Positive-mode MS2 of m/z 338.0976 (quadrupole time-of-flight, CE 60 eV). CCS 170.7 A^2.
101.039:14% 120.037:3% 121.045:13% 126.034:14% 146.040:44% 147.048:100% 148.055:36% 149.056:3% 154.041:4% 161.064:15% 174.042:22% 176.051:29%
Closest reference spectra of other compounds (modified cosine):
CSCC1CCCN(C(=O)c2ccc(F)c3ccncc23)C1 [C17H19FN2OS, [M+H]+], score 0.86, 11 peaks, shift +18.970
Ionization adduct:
[M+H]+
Formulas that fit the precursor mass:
C17H20ClNO2S (0.0 ppm), C15H16FN3O3S (+2.0 ppm), C12H20ClF4NOS (+3.8 ppm), C11H22ClF2NO4S (-6.8 ppm), C11H18ClFN5O2P (+9.7 ppm); 85 CHNOPSFCl formulas within 10 ppm
What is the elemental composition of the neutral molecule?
C15H16FN3O3S
Connectivity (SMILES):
NS(=O)(=O)CC1CCN(C(=O)c2ccc(F)c3ccncc23)C1
